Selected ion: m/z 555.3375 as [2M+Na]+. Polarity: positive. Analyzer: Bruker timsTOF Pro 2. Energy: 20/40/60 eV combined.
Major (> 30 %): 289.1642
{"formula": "C13H22N4O2"}
